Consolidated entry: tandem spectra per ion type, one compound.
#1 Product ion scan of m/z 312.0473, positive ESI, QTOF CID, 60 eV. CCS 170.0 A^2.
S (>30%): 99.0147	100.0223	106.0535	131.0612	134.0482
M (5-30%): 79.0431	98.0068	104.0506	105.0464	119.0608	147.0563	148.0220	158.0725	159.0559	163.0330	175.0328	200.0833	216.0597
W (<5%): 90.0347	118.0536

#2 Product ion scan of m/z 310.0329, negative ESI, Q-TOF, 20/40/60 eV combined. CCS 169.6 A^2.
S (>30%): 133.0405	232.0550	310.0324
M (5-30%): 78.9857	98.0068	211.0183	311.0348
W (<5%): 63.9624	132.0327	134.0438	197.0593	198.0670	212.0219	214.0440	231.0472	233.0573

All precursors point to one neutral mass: 311.0400 from 312.0473 as [M+H]+, 311.0402 from 310.0329 as [M-H]-.
{"formula": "C12H13N3O3S2", "fragments": "from the [M+H]+ precursor, 175.0328 C9H7N2S+; 134.0482 C7H6N2O+; 106.0535 C6H6N2+; 100.0223 C4H6NS+; 99.0147 C4H5NS+", "smiles": "Cc1ncc(C(=O)Nc2ccccc2NS(C)(=O)=O)s1", "name": "N-(2-methanesulfonamidophenyl)-2-methyl-1,3-thiazole-5-carboxamide"}
